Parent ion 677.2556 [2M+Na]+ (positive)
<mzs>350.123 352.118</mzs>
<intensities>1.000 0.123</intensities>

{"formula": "C16H25NO2S2", "fragments": "350.123 C16H25NNaO2S2+", "rdbe": "5", "instrument": "Bruker timsTOF Pro 2", "collision_energy": "20 eV", "ccs": "261.4"}
